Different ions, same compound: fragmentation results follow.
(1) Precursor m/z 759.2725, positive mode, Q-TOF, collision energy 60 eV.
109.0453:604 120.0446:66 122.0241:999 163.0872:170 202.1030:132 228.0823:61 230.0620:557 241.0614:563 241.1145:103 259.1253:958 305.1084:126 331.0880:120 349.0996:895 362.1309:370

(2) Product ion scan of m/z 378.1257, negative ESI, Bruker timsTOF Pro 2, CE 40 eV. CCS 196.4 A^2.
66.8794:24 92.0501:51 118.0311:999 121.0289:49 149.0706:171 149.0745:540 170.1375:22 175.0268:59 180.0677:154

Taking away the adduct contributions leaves 379.1326 from 759.2725 as [2M+H]+, 379.1330 from 378.1257 as [M-H]-.
- Which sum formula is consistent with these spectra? C21H18FN3O3
- What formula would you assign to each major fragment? from the [2M+H]+ precursor, 331.0880 C20H12FN2O2+, 305.1084 C19H14FN2O+, 122.0241 C6H4NO2+, 120.0446 C7H6NO+, 109.0453 C7H6F+
- Best-matching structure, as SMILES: CNC(=O)c1cccc(NC(=O)c2cccnc2OCc2ccccc2F)c1
